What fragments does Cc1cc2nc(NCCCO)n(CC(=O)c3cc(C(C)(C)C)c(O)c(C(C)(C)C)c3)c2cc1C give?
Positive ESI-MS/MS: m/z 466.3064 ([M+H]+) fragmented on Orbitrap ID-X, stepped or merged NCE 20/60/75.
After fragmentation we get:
147.092 : 494 C9H11N2+, 161.095 : 282 C9H11N3+, 174.103 : 582 C10H12N3+, 175.087 : 144, 175.110 : 444 C10H13N3+, 188.118 : 165 C11H14N3+, 202.134 : 539 C12H16N3+, 203.143 : 127 C14H19O+, 219.174 : 125 C15H23O+, 232.145 : 115 C13H18N3O+, 233.154 : 294 C15H21O2+, 466.306 : 999 C28H40N3O3+
